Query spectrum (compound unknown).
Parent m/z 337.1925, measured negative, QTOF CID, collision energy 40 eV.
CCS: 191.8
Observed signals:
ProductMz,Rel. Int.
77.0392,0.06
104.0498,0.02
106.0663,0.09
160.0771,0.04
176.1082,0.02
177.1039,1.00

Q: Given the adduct [M-H]-, what is the neutral mass? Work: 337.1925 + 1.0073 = 338.1998 Da.
Accurate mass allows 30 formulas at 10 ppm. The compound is C21H26N2O2 (+1.0 ppm, 10 rings plus double bonds).
Formulas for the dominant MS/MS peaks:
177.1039 C10H13N2O-, loss of C11H12O
160.0771 C10H10NO-, loss of C11H15NO
106.0663 C7H8N-, loss of C14H17NO2
77.0392 C6H5-, loss of C15H20N2O2
Fragment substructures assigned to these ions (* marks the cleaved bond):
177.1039 *NC(C)C(=O)NCc1ccccc1
160.0771 *C(C)C(=O)NCc1ccccc1
106.0663 *NCc1ccccc1
77.0392 *c1ccccc1
Solution: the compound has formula C21H26N2O2 and SMILES CCc1ccc(CCC(=O)NC(C)C(=O)NCc2ccccc2)cc1.
